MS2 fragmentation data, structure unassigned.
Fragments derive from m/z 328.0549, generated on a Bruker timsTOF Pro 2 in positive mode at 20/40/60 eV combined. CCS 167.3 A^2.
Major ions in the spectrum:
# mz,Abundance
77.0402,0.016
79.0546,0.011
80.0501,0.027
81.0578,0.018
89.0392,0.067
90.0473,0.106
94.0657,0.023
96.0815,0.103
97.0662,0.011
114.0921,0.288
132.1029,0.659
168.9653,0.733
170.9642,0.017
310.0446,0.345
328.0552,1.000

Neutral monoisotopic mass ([M+H]+): 328.0549 - 1.0073 = 327.0476 Da
Allowing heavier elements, C14H18BrNO3 fits at +1.9 ppm (RDBE 6).
With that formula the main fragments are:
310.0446 C14H17BrNO2+, loss of water (H2O)
168.9653 C7H6Br+, loss of C7H13NO3
132.1029 C6H14NO2+, loss of C8H5BrO
114.0921 C6H12NO+, loss of C8H7BrO2
96.0815 C6H10N+, loss of C8H9BrO3
90.0473 C7H6+, loss of C7H13BrNO3
89.0392 C7H5+, loss of C7H14BrNO3
The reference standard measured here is 1-[2,4-bis(hydroxymethyl)pyrrolidin-1-yl]-2-(3-bromophenyl)ethan-1-one, C14H18BrNO3, O=C(Cc1cccc(Br)c1)N1CC(CO)CC1CO.
Note: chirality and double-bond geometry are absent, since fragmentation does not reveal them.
